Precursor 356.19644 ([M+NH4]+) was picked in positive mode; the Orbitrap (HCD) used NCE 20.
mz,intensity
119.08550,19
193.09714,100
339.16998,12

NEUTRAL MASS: 338.1630
FORMULA: C20H22N2O3
FRAGMENTS: 339.16998 C20H23N2O3+; 193.09714 C10H13N2O2+; 119.08550 C9H11+
RDBE: 11
SMILES: CNC(=O)C1CN(C(=O)Cc2cc(C)ccc2C)c2ccccc2O1
